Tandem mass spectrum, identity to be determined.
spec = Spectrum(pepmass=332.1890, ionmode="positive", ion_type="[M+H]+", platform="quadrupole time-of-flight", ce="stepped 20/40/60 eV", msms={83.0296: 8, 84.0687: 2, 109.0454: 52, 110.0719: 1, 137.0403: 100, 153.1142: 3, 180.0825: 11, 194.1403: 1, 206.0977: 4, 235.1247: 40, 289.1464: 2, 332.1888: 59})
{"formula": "C17H22FN5O", "smiles": "CCc1nc(CN2CCN(C(=O)c3ccc(C)c(F)c3)CC2)n[nH]1"}
